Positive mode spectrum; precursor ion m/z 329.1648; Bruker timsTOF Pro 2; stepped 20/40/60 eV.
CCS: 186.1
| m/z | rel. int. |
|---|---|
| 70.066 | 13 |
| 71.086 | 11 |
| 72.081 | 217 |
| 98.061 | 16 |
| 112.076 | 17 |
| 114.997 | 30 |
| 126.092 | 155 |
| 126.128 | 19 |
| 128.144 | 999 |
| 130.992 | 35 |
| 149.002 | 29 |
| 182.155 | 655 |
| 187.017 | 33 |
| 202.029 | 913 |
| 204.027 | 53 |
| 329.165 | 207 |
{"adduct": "[M+H]+", "neutral_mass": "328.1569", "precursor_ion": "C14H25N4O3S+", "fragments": "182.155 C11H20NO+; 128.144 C8H18N+; 72.081 C4H10N+", "formula": "C14H24N4O3S", "rdbe": "5", "groups": "amide, sulfonamide, pyrazole", "smiles": "CC(C)CCN(C(=O)CCn1cc(S(N)(=O)=O)cn1)C1CC1", "name": "N-cyclopropyl-N-(3-methylbutyl)-3-(4-sulfamoyl-1H-pyrazol-1-yl)propanamide"}
